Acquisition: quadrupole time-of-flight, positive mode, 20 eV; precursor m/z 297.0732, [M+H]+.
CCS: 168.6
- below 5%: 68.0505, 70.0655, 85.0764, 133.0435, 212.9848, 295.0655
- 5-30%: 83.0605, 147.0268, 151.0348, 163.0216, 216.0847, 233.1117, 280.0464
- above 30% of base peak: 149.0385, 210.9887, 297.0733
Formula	C13H16N2O2S2
Smiles	Cc1sc2ccccc2c1S(=O)(=O)N1CCC(N)C1
